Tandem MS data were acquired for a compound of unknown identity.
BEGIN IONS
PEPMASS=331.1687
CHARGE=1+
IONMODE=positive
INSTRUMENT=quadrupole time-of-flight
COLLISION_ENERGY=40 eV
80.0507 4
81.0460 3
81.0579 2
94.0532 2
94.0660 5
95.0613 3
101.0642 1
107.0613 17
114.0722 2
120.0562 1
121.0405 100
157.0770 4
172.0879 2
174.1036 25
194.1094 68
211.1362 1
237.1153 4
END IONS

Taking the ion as [M+H]+, the neutral mass is 331.1687 - 1.0073 = 330.1614 Da.
Entry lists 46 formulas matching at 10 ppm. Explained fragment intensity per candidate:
C13H20F2N6O2 -0.5 ppm, 100%
C14H24FN4O2P -2.0 ppm, 100%
C16H19FN6O +3.0 ppm, 100%
C13H20F2N6O2 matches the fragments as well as C16H19FN6O; still, the formula is C16H19FN6O (+3.0 ppm, RDBE 10).
Top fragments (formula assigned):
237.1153 C11H14FN4O+, loss of C5H6N2
194.1094 C10H13FN3+, loss of C6H7N3O
174.1036 C7H13FN3O+, loss of C9H7N3
157.0770 C7H10FN2O+, loss of C9H10N4
121.0405 C6H5N2O+, loss of C10H15FN4
The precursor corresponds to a C16H19FN6O species with structure O=C(NCC1CC(F)CN1Cc1ncccn1)Nc1cccnc1.
